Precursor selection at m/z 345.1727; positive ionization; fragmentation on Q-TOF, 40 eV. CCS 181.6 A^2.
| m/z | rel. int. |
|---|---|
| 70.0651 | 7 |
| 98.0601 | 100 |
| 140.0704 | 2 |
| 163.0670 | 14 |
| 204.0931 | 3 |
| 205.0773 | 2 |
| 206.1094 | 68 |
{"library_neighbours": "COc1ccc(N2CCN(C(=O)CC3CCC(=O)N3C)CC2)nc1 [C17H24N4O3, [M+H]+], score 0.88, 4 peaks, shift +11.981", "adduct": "[M+H]+", "neutral_mass": "344.1649", "formula": "C18H21FN4O2", "precursor_ion": "C18H22FN4O2+", "fragments": "206.1094 C11H13FN3+, 163.0670 C9H8FN2+, 98.0601 C5H8NO+", "smiles": "N#Cc1ccc(N2CCN(C(=O)CC3CCCC(=O)N3)CC2)c(F)c1"}
